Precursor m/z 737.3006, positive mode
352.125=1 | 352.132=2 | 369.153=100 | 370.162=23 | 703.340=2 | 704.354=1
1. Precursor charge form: [2M+H]+
2. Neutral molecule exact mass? 368.1460
3. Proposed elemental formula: C17H19F3N4O2
4. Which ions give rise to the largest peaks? 369.153 C17H20F3N4O2+
5. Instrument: Bruker timsTOF Pro 2
6. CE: 20 eV
7. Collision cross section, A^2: 256.4
